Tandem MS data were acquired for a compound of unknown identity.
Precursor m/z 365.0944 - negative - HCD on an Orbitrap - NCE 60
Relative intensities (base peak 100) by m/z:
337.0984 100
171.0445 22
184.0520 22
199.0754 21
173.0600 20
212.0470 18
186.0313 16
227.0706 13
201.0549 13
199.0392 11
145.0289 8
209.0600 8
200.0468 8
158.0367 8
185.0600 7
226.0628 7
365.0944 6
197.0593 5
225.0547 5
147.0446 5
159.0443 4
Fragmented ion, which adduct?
[M-H]-
Neutral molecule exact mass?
366.1023
What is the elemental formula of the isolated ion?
C22H18ClO3-
Main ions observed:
337.0984 C21H18ClO2-; 184.0520 C12H8O2-; 171.0445 C11H7O2-
Annotate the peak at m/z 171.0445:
C11H7O2-
Which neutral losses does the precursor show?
CO (carbon monoxide) to 337.0984
So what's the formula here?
C22H19ClO3
Number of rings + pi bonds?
13
Can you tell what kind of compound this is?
Naphthoquinones
Key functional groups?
ketone, benzene ring, aryl chloride
What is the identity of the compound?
Atovaquone
Enter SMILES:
C1CC(C2=C(O)c3ccccc3C(=O)C2=O)CCC1c1ccc(Cl)cc1
